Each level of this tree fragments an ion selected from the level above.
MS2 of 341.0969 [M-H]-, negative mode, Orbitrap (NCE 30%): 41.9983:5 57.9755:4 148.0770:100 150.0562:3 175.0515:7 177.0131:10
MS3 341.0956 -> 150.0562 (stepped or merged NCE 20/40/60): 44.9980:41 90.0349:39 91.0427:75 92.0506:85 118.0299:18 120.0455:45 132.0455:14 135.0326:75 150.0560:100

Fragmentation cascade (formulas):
C18H17N2O3S- -(C10H9NOS)-> C8H8NO2-
1. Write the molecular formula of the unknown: C18H18N2O3S
2. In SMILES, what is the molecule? COC(=O)c1ccccc1NC(=S)NC(=O)CCc1ccccc1
